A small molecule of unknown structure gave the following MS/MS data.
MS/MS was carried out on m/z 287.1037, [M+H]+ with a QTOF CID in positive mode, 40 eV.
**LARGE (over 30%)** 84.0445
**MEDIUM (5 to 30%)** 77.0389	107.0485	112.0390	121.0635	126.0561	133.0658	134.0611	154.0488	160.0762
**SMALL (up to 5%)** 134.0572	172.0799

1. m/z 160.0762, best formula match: C10H10NO+
2. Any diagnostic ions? 77.0389 = phenyl
3. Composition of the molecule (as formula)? C15H14N2O4
4. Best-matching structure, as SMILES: COc1ccc(-c2cc(CN3C(=O)CCC3=O)on2)cc1
